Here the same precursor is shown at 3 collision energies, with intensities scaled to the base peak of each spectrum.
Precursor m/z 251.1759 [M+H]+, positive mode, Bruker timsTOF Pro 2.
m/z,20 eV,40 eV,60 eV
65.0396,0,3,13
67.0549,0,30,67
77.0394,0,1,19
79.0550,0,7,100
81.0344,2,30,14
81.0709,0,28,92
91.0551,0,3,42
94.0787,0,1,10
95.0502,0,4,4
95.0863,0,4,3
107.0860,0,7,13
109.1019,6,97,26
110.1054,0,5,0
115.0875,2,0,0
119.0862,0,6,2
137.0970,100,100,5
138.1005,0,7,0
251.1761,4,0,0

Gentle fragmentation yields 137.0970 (C9H13O+) as the main ion, while stronger fragmentation makes 79.0550 (C6H7+) the main ion.
FRAGMENTS	137.0970 C9H13O+, 109.1019 C8H13+, 107.0860 C8H11+, 91.0551 C7H7+, 81.0709 C6H9+, 81.0344 C5H5O+, 79.0550 C6H7+, 77.0394 C6H5+
FORMULA	C14H22N2O2
SMILES	C1=C(C(=O)N(C)C2CCNC2=O)CCC(C)(C)C1
